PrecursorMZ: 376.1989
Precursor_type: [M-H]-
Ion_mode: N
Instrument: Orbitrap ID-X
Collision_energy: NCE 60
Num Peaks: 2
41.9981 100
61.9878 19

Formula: C18H27N5O4
Fragments: 41.9981 CNO-
Rdbe: 8
Smiles: O=C(C1CCN(C(=O)N2CCCC2)CC1)N1CCC(c2n[nH]c(=O)o2)CC1
